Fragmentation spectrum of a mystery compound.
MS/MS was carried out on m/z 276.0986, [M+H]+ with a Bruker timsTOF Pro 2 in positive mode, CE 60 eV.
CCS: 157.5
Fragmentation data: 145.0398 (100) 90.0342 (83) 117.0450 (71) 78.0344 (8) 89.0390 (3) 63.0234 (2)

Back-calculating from [M+H]+, 276.0986 - 1.0073 yields a neutral mass of 275.0913 Da.
Mass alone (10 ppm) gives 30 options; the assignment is C13H13N3O4, error +2.6 ppm, RDBE 9.
How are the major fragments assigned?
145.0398 C8H5N2O+, loss of C5H9NO3
117.0450 C7H5N2+, loss of C6H9NO4
78.0344 C5H4N+, loss of C8H10N2O4
Fragment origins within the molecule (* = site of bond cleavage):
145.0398 *C(=O)c1cnn2ccccc12
117.0450 *c1cnn2ccccc12
Thus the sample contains 4-{pyrazolo[1,5-a]pyridine-3-carbonyl}morpholine-2-carboxylic acid (C13H13N3O4), drawn as c1cccn2ncc(C(=O)N3CCOC(C(=O)O)C3)c12.
